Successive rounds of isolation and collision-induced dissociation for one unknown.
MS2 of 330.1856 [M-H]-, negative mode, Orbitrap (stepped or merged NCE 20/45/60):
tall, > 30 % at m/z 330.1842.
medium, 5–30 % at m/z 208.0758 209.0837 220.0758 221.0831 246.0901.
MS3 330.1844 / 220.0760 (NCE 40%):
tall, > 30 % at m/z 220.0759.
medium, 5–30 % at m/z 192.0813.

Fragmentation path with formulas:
C23H24NO-, minus C8H14 gives C15H10NO-
Predicted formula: C23H25NO. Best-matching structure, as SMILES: CC(C)=CCCC1(C)C=Cc2c(c(C)cc3c2[nH]c2ccccc23)O1. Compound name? C23H25NO.
